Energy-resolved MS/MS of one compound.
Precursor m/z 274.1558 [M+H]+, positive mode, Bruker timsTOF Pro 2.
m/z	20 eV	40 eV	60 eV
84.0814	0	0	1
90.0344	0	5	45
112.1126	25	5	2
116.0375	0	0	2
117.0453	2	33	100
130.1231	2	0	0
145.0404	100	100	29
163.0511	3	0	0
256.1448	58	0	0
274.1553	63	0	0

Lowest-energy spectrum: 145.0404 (C8H5N2O+) on top. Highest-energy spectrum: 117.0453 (C7H5N2+) on top.
{"formula": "C15H19N3O2", "smiles": "CCC1(O)CCCN(C(=O)c2cc3cccnc3[nH]2)C1", "name": "3-ethyl-1-{1H-pyrrolo[2,3-b]pyridine-2-carbonyl}piperidin-3-ol"}
